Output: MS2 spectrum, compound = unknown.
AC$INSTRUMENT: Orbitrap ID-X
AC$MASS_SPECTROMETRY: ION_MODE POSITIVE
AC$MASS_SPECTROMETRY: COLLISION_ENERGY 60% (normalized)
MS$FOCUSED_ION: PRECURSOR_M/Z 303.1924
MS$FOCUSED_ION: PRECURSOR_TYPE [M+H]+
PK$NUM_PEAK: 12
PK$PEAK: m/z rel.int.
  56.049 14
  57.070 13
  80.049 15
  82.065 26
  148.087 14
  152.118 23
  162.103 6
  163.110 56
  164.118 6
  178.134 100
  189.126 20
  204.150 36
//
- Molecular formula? C15H22N6O
- Structure, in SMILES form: CC(C)(C)c1ccc(N2CCN(Cc3ncon3)CC2)nn1
